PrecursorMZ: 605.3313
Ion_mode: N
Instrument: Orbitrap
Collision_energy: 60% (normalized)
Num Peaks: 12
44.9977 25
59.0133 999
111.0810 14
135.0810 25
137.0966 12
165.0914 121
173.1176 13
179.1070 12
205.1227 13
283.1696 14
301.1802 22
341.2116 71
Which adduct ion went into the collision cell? [M+HCOO]-. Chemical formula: C32H48O8. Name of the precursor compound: Dihydrocucurbitacin b. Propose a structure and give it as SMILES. CC(=O)OC(C)(C)CCC(=O)C(C)(O)C1C(O)CC2(C)C3CC=C4C(CC(O)C(=O)C4(C)C)C3(C)C(=O)CC12C.
